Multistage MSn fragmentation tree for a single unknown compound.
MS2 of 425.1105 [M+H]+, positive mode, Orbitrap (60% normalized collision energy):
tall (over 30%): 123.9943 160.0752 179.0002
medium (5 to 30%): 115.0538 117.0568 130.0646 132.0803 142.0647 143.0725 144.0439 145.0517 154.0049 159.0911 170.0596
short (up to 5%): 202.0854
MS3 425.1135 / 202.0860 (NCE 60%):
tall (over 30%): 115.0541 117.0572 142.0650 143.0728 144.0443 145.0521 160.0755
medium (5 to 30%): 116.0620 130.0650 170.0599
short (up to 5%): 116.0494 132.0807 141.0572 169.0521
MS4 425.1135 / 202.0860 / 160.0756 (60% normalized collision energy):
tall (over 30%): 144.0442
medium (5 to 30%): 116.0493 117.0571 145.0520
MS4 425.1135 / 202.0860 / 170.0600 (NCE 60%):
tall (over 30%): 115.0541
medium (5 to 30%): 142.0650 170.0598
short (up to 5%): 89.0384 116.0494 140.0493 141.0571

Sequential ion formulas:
C20H18ClN6O3+, minus C8H6ClN5O gives C12H12NO2+, minus C2H2O gives C10H10NO+
C20H18ClN6O3+, minus C8H6ClN5O gives C12H12NO2+, minus CH4O gives C11H8NO+
FORMULA: C20H17ClN6O3
SMILES: COC(=O)C(Cc1c[nH]c2ccccc12)NC(=O)c1ccc(Cl)cc1-n1cnnn1
